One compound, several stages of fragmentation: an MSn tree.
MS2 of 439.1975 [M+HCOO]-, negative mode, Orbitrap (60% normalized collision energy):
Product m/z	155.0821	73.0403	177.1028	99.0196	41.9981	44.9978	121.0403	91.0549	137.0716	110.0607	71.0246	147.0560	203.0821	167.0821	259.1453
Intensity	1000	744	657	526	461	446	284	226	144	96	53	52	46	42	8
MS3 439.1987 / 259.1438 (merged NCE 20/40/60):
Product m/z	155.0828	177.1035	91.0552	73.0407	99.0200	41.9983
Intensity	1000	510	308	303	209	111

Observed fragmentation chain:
C23H27N4O5-, minus C8H8N2O3 gives C15H19N2O2-
{"formula": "C22H26N4O3", "smiles": "O=C(CNC(=O)C1CCCN(C(=O)c2ccncc2)C1)NCCc1ccccc1", "name": "N-(2-phenylethyl)-2-{[1-(pyridine-4-carbonyl)piperidin-3-yl]formamido}acetamide"}
